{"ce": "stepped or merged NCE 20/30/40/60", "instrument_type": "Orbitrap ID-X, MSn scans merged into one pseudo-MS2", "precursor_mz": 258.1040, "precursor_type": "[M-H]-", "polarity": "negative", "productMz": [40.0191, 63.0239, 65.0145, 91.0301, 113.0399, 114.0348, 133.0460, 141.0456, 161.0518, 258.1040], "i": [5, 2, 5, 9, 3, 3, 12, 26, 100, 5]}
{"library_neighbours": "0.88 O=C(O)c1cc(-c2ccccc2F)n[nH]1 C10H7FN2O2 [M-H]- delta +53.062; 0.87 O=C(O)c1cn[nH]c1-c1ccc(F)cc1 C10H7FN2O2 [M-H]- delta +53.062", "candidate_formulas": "C17H13N3 (+1.3 ppm), C7H11F2N9 (+2.8 ppm), C14H14FN3O (-3.1 ppm); 7 CHNOPSFCl formulas within 5 ppm", "formula": "C14H14FN3O", "smiles": "O=C(NCC1CC1)c1cc(-c2ccn[nH]2)ccc1F"}
